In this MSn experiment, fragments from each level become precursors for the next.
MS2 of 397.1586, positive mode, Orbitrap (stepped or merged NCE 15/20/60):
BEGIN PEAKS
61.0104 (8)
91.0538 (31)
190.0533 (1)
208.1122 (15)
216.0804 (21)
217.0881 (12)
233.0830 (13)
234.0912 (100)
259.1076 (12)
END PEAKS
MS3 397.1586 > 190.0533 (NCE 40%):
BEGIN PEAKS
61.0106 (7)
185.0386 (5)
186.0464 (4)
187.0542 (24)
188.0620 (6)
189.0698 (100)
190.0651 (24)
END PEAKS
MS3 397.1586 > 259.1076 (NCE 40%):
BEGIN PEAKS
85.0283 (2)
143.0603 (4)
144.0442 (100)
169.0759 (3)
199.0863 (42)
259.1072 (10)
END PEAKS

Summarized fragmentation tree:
C22H25N2O3S+ -(C15H13N)-> C7H12NO3S+
C22H25N2O3S+ -(C8H10S)-> C14H15N2O3+
How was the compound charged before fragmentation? [M+H]+. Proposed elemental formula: C22H24N2O3S. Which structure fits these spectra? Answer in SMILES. COC(=O)C(CCSC)NC(=O)c1cc2ccccc2n1Cc1ccccc1.
